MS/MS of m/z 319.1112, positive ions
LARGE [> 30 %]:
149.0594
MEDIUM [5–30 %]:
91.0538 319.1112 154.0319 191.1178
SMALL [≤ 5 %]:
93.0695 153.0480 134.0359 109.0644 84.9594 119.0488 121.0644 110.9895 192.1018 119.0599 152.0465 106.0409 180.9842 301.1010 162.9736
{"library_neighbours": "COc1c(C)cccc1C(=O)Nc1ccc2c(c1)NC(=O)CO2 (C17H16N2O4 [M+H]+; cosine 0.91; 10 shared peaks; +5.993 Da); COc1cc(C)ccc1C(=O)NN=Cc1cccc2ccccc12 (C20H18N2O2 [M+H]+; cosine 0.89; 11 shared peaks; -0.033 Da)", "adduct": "[M+H]+", "formula": "C16H18N2O3S", "fragments": "191.1178 C11H15N2O+; 154.0319 C7H8NOS+; 153.0480 C7H9N2S+; 149.0594 C9H9O2+; 93.0695 C7H9+; 91.0538 C7H7+", "rdbe": "9", "smiles": "COc1c(C)cccc1C(=O)NCCNC(=O)c1cccs1", "instrument": "Orbitrap ID-X", "collision_energy": "stepped or merged NCE 20/30/60"}
